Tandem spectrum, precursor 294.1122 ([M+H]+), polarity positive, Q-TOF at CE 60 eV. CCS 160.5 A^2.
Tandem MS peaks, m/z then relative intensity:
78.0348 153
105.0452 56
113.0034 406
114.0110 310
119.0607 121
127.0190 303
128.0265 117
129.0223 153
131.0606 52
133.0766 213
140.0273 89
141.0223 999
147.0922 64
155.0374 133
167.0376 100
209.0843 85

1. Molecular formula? C13H16ClN5O
2. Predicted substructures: alcohol; aniline nitrogen; pyridine; piperidine; aryl chloride
3. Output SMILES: OC1(Cn2ccnn2)CCCN(c2ccncc2Cl)C1
